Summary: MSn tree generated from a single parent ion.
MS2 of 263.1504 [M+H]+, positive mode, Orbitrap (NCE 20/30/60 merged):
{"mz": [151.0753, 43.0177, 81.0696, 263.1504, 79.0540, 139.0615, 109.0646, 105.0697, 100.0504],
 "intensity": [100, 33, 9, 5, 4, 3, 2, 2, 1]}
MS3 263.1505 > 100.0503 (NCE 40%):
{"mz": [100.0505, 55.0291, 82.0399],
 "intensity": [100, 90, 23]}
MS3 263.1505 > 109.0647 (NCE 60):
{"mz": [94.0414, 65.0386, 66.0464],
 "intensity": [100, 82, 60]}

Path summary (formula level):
C13H19N4O2+ -(C6H10N4O)-> C7H9O+
FORMULA	C13H18N4O2
SMILES	C(c1ncn[nH]1)N(C)C(=O)c1cc(C(C)C)oc1C
